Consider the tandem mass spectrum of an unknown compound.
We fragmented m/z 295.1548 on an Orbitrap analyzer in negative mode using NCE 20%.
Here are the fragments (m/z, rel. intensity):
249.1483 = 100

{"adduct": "[M+HCOO]-", "neutral_mass": "250.1569", "precursor_ion": "C16H23O5-", "formula": "C15H22O3", "rdbe": "5", "class": "Lipids and lipid-like molecules > Prenol lipids > Sesquiterpenoids", "groups": "carboxylic acid, alcohol", "smiles": "CC1CCC2C(C(=O)O)=CC3(O)CC(C)(C)CC123"}
